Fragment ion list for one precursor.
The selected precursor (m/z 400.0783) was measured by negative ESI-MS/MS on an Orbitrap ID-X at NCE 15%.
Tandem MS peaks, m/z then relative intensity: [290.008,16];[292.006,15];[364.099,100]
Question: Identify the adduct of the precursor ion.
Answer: [M+Cl]-
Question: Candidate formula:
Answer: C21H19NO3S
Question: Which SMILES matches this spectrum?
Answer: Cc1ccc(C(=O)COc2cccc(NC(=O)c3cccs3)c2)cc1C
